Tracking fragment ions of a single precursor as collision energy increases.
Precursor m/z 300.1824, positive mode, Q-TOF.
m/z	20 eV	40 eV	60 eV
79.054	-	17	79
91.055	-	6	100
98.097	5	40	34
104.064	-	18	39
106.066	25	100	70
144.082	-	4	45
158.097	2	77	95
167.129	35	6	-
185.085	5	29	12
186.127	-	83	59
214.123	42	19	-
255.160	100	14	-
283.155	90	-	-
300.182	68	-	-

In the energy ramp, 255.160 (C15H19N4+) starts as the base peak and 91.055 (C7H7+) ends as it.
1. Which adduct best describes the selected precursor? [M+H]+
2. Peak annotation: 283.155 C16H19N4O+; 255.160 C15H19N4+; 214.123 C14H16NO+; 186.127 C13H16N+; 167.129 C8H15N4+; 158.097 C11H12N+; 144.082 C10H10N+; 106.066 C7H8N+
3. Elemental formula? C16H21N5O
4. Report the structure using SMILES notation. NC(C(=O)N1CCC(Cn2ccnn2)CC1)c1ccccc1
